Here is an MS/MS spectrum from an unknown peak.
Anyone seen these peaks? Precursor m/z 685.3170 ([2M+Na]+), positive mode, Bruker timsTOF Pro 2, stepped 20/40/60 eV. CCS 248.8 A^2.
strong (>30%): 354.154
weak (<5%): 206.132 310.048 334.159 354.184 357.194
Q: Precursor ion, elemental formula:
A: C32H42N10NaO6+
Q: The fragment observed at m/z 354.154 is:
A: C16H21N5NaO3+
Q: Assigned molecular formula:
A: C16H21N5O3
Q: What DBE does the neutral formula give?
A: 9
Q: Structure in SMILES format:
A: COC1CC(CNC(=O)c2coc(C)n2)N(c2cc(C)ncn2)C1
